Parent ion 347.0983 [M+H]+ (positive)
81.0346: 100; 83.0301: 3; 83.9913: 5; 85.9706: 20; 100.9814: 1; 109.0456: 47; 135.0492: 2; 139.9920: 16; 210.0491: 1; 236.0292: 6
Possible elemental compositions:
C16H15FN4O2S (+3.0 ppm), C9H19ClN4O8 (+5.4 ppm), C8H14ClF3N8O2 (+8.6 ppm); 99 CHNOPSFCl formulas within 10 ppm
Molecular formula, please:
C16H15FN4O2S
Which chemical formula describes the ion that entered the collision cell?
C16H16FN4O2S+
What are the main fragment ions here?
236.0292 C10H7FN3OS+; 109.0456 C7H6F+
Any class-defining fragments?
109.0456 = fluorobenzyl
Compute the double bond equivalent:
11
Key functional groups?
urea; benzene ring; furan; aryl fluoride
Connectivity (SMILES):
CN(Cc1ccco1)C(=O)Nc1nnc(Cc2cccc(F)c2)s1
Instrument:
Bruker timsTOF Pro 2
Which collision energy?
60 eV
Collision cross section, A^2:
180.4
